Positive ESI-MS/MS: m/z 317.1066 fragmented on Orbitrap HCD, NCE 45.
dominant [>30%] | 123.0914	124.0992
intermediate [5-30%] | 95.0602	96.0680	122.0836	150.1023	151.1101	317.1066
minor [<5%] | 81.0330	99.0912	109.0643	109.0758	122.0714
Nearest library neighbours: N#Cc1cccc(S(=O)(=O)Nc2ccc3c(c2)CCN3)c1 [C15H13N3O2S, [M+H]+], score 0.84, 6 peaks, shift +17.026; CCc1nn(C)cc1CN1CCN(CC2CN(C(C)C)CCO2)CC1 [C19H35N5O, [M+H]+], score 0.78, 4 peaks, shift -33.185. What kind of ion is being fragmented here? [M+H]+. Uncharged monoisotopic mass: 316.0994. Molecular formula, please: C15H16N4O2S. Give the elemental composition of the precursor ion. C15H17N4O2S+. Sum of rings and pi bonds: 10. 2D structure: CCn1cnc2c1CN(S(=O)(=O)c1ccc(C#N)cc1)CC2. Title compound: 4-({3-ETHYL-3H,4H,5H,6H,7H-IMIDAZO[4,5-C]PYRIDIN-5-YL}SULFONYL)BENZONITRILE.
